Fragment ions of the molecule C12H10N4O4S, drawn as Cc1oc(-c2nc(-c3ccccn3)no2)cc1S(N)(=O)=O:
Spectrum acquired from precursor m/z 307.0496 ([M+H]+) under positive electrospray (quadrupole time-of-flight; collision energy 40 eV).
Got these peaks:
68.9974,28
78.0340,31 "C5H4N+"
79.0182,218 "C5H3O+"
107.0134,55
121.0400,27 "C6H5N2O+"
123.0084,742
128.9655,29 "C4HO3S+"
170.9753,658
188.0018,999
189.9985,69
Collision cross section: 172.8
